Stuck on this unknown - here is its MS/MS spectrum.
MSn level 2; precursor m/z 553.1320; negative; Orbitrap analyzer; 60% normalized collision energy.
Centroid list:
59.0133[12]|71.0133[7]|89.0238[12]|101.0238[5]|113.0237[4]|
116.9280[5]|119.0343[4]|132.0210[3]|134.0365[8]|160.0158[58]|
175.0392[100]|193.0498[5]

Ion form [M+Cl]-; neutral M computed as 553.1320 - 34.9694 = 518.1626.
With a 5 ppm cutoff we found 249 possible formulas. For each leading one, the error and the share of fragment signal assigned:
C28H32Cl2O5 -0.2 ppm, 98%
C27H32ClO6P +0.2 ppm, 98%
C21H25F3N4O8 +0.3 ppm, 98%
C27H26N4O5S +0.4 ppm, 98%
C22H30O14 -1.8 ppm, 98%
Tie-break: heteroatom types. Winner C22H30O14 (-1.8 ppm, RDBE 8); runner-up C28H32Cl2O5 needs more element kinds.
Working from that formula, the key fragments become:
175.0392 C10H7O3-, loss of C12H23ClO11
160.0158 C9H4O3-, loss of C13H26ClO11
134.0365 C8H6O2-, loss of C14H24ClO12
89.0238 C3H5O3-, loss of C19H25ClO11
59.0133 C2H3O2-, loss of C20H27ClO12; acetate or sugar cross-ring ion
Cleaved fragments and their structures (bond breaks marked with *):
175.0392 *C(=O)C=Cc1ccc(O)c(OC)c1
134.0365 *C=Cc1ccc(O)c(O*)c1
Which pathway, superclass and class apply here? Shikimates and Phenylpropanoids / Phenylpropanoids (C6-C3) / Cinnamic acids and derivatives
Annotated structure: Sibiricose A5 (C22H30O14), COc1cc(C=CC(=O)OC2C(O)C(CO)OC2(CO)OC2OC(CO)C(O)C(O)C2O)ccc1O
